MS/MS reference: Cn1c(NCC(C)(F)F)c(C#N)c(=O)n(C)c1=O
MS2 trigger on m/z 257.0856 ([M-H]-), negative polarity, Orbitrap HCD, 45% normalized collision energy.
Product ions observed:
#m/z (Th)	Int. %	annotation
64.006	40
79.030	42
143.042	100
190.062	27	C9H8N3O2-
237.079	55	C10H10FN4O2-
